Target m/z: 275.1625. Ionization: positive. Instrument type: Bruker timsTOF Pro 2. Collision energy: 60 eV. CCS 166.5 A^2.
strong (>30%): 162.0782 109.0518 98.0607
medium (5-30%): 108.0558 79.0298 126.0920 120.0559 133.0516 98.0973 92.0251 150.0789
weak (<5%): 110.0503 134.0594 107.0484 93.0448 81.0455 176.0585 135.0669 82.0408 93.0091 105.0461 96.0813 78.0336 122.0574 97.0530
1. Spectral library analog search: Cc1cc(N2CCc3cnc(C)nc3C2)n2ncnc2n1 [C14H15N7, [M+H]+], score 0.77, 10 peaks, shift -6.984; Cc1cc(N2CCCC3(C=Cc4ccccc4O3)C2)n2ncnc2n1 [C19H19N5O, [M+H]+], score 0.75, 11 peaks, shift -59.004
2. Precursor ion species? [M+H]+
3. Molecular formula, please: C13H18N6O
4. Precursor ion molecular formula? C13H19N6O+
5. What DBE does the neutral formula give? 8
6. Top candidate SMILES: Cc1cc(NCCC(=O)N2CCCC2)n2ncnc2n1
